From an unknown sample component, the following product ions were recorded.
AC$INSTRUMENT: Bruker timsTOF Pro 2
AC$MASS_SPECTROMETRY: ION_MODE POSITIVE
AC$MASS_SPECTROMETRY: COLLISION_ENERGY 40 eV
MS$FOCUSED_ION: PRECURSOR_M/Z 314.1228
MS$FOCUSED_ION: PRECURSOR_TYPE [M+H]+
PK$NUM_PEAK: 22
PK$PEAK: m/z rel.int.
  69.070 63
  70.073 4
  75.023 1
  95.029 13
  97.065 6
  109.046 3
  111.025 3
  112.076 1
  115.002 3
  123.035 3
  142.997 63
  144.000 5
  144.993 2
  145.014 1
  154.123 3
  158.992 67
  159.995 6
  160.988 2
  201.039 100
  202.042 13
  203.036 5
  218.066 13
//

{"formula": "C15H20FNO3S", "smiles": "O=C(NCCCS(=O)(=O)c1ccccc1F)C1CCCC1"}
